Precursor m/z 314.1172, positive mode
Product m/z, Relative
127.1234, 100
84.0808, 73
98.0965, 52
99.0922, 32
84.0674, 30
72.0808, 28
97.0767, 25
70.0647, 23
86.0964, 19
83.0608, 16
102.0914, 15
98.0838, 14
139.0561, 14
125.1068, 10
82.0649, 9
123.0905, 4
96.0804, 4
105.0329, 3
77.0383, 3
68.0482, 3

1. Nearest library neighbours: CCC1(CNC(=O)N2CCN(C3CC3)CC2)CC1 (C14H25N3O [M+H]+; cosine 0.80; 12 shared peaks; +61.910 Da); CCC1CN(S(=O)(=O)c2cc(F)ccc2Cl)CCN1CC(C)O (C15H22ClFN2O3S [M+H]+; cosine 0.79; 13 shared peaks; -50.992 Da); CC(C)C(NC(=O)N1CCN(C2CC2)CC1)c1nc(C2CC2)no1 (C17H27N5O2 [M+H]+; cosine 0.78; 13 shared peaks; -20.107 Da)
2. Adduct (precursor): [M+H]+
3. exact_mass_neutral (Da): 313.1096
4. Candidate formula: C13H19N3O4S
5. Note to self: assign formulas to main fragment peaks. 127.1234 C7H15N2+, 98.0965 C6H12N+, 84.0808 C5H10N+
6. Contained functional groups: carboxylic acid, tertiary amine, sulfonamide, pyridine, piperazine
7. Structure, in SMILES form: CCC(C(=O)O)N1CCN(S(=O)(=O)c2cccnc2)CC1
8. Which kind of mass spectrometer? Bruker timsTOF Pro 2
9. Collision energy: 60 eV
10. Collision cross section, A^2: 170.2
